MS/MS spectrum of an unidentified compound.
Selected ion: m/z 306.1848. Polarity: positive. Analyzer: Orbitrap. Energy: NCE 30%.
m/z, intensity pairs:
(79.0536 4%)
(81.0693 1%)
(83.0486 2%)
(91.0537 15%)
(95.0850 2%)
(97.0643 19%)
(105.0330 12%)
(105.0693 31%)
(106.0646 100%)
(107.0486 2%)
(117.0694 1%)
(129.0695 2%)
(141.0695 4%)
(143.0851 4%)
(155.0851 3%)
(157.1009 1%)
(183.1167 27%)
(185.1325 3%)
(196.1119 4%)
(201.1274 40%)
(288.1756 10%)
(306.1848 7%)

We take [M+H]+, so the intact neutral weighs 306.1848 - 1.0073 = 305.1775 Da.
8 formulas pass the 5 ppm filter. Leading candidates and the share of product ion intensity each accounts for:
C11H21F2N7O -0.1 ppm, 88%
C21H23NO -1.4 ppm, 97%
C16H23F4N +2.8 ppm, 53%
C14H20FN7 +3.6 ppm, 70%
C8H22F3N7O2 -3.9 ppm, 33%
Best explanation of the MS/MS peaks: C21H23NO (-1.4 ppm, RDBE 11).
Peak-by-peak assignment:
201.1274 C14H17O+, loss of C7H7N
183.1167 C14H15+, loss of C7H9NO
106.0646 C7H8N+, loss of C14H16O
105.0693 C8H9+, loss of C13H15NO
97.0643 C6H9O+, loss of C15H15N
This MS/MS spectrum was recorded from CC12CCCC(=O)C1C(c1ccccc1)NC2c1ccccc1, which has the formula C21H23NO.
Exact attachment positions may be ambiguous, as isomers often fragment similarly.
